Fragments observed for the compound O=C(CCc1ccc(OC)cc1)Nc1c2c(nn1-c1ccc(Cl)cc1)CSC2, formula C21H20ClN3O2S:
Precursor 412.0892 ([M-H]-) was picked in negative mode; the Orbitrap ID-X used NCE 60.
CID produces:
tall [30-100%] at m/z 166.007,151.006,119.049 [C8H7O-],96.998.
medium [5-30%] at m/z 290.015 [C13H9ClN3OS-],258.043 [C13H9ClN3O-],257.035,250.020 [C11H9ClN3S-],249.012,227.082 [C13H11N2O2-],216.032 [C11H7ClN3-],204.032 [C10H7ClN3-],175.006 [C9H4ClN2-],165.012,126.011,121.994 [C5H2N2S-],71.991,65.014,52.019 [C3H2N-],41.998 [CNO-].
